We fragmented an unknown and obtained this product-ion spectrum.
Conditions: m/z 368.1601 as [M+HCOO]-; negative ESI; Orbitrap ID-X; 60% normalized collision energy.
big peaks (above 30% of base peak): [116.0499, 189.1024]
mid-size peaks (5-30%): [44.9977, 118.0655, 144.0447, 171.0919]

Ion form [M+HCOO]-; neutral M computed as 368.1601 - 44.9982 = 323.1619.
Neutral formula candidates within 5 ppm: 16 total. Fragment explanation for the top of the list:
C14H22ClN7 -1.9 ppm, 100%
C15H17N9 +3.7 ppm, 100%
C19H21N3O2 -4.6 ppm, 100%
C19H21N3O2 and C15H17N9 tie on the fragments. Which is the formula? C19H21N3O2 (-4.6 ppm, RDBE 11).
Identify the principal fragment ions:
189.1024 C11H13N2O-, loss of C9H9NO3
171.0919 C11H11N2-, loss of C9H11NO4
144.0447 C9H6NO-, loss of C11H16N2O3
118.0655 C8H8N-, loss of C12H14N2O4
116.0499 C8H6N-, loss of C12H16N2O4
Pieces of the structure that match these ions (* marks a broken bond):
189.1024 *N1c2ccccc2CC1C(=O)NCC
118.0655 *C1Cc2ccccc2N1*
116.0499 *C1Cc2ccccc2N1*
Structure: CCNC(=O)C1Cc2ccccc2N1C(=O)NCc1ccccc1 (C19H21N3O2).
Stereochemistry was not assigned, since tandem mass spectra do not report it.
